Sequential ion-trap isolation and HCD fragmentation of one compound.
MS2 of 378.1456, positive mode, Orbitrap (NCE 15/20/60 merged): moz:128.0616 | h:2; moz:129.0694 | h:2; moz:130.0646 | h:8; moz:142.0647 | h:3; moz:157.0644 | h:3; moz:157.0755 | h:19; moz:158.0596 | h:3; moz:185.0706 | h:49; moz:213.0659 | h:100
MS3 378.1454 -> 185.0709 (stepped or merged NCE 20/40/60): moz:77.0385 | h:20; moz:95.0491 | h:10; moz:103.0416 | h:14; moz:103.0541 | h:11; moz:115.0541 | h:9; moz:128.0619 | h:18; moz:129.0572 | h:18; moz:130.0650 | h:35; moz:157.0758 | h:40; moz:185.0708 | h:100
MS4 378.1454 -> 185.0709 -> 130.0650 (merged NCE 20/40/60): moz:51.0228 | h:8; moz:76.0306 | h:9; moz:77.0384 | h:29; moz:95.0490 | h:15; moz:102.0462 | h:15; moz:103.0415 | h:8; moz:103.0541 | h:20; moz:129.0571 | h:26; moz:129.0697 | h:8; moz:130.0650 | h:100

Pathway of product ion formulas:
C21H20N3O4+ -(C10H11NO3)-> C11H9N2O+ -(C2HNO)-> C9H8N+
1. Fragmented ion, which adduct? [M+H]+
2. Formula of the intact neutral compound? C21H19N3O4
3. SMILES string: O=C(Cn1nc(-c2ccccc2)ccc1=O)NC(Cc1ccccc1)C(=O)O
